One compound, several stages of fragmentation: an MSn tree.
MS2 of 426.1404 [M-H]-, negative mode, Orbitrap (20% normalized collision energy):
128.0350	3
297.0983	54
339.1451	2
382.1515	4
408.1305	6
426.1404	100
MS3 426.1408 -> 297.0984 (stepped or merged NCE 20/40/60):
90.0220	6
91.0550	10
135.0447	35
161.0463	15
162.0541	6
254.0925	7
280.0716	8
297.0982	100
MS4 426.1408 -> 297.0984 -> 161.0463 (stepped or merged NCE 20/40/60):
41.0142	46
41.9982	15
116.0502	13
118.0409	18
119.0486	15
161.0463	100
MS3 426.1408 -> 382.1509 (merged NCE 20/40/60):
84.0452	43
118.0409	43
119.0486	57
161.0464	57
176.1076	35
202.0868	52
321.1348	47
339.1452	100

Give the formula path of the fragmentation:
C20H20N5O6- -(CO2)-> C19H20N5O4-
{"formula": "C20H21N5O6", "smiles": "N1C(N)=NC(=O)C2C(CCc3ccc(C(=O)NC(CCC(=O)O)C(=O)O)cc3)=CN=C12", "name": "Pemetrexed (disodium hemipenta"}
